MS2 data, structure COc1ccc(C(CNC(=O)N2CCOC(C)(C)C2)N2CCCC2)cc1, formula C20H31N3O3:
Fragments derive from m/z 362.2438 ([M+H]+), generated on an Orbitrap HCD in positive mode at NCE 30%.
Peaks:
strong (>30%): 116.107 [C6H14NO+] 142.086 [C7H12NO2+] 150.091 [C9H12NO+] 291.170 [C16H23N2O3+]
medium (5-30%): 70.029 [C3H4NO+] 73.065 [C4H9O+] 121.064 [C8H9O+] 289.155 [C16H21N2O3+]
weak (<5%): 70.065 [C4H8N+] 72.081 [C4H10N+] 206.038 246.112 [C14H16NO3+]
